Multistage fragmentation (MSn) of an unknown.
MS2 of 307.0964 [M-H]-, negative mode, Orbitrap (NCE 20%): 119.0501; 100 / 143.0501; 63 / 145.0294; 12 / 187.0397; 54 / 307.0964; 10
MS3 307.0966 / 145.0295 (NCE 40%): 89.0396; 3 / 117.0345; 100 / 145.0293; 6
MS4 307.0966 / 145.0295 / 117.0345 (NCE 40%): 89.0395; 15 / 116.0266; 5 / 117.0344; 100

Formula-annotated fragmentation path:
C19H15O4-, minus C10H10O2 gives C9H5O2-, minus CO gives C8H5O-
Empirical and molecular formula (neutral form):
C19H16O4
What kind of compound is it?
Diarylheptanoids / Linear diarylheptanoids
What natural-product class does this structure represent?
Shikimates and Phenylpropanoids; Diarylheptanoids
Give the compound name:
Bisdemethoxycurcumin
Annotation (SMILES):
O=C(C=Cc1ccc(O)cc1)CC(=O)C=Cc1ccc(O)cc1
Q: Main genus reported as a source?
Curcuma
